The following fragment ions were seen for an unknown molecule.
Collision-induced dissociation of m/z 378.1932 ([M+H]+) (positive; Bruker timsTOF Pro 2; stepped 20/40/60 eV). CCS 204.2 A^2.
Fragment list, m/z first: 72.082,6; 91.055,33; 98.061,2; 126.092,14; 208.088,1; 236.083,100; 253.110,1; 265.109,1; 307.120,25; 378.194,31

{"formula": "C21H23N5O2", "smiles": "O=C(NCCC(=O)N1CCCC1)c1cnc2c(cnn2Cc2ccccc2)c1"}
